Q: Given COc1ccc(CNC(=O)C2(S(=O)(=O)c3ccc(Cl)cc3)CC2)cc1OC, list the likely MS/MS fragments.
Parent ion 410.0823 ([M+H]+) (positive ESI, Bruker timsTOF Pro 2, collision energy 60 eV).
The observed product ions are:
picco 151.076: 100.0;
picco 107.049: 40.6;
picco 108.057: 21.1;
picco 135.044: 13.8;
picco 91.054: 13.3;
picco 136.052: 13.1;
picco 138.994: 12.8;
picco 79.054: 5.1;
picco 80.063: 4.0;
picco 77.037: 3.3;
picco 90.047: 3.2
Ion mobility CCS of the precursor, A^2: 192.2
